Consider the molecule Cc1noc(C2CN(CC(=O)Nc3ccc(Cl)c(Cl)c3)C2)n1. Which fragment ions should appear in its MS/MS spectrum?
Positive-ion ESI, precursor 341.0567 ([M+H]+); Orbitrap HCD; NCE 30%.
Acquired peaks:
<5% at m/z 69.0447, 341.0569.
5-30% at m/z 42.0339, 231.0090, 55.0179.
>30% at m/z 152.0818, 111.0553, 173.9874.
